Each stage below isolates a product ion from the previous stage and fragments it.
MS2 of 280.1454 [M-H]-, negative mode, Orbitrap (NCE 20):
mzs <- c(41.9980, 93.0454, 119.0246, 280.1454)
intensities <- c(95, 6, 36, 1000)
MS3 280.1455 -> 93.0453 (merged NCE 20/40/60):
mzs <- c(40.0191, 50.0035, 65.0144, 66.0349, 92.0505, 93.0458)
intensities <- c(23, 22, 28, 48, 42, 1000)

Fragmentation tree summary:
C17H18N3O- -(C12H13NO)-> C5H5N2-
Formula: C17H19N3O
Smiles: O=C(Nc1ccncc1)N1CCCCC1c1ccccc1
